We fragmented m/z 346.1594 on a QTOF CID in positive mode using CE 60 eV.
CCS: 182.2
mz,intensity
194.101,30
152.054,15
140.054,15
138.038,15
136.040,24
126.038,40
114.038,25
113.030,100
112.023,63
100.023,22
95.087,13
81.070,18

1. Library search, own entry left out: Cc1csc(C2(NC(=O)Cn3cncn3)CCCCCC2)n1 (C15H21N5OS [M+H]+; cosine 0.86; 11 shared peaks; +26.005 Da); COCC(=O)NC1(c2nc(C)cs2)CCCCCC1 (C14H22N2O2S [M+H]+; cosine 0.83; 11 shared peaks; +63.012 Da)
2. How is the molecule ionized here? [M+H]+
3. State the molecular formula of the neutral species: C18H23N3O2S
4. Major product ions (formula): 126.038 C6H8NS+, 113.030 C5H7NS+, 112.023 C5H6NS+
5. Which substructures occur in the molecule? amide, pyridine, thiazole
6. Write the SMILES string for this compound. Cc1csc(C2(NC(=O)c3c[nH]c(C)cc3=O)CCCCCC2)n1
